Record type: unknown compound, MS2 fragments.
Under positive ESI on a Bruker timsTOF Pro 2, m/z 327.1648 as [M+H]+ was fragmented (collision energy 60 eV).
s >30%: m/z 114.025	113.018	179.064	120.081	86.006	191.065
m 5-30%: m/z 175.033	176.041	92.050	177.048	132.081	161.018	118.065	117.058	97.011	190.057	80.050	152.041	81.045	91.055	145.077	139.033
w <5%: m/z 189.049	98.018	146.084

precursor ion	C18H23N4S+
formula	C18H22N4S
rdbe	10
groups	secondary amine; pyridine; imidazole; thiazole
name	({3-cyclopropyl-6-methylimidazo[2,1-b][1,3]thiazol-5-yl}methyl)[1-(pyridin-4-yl)propyl]amine
smiles	CCC(NCc1c(C)nc2scc(C3CC3)n12)c1ccncc1
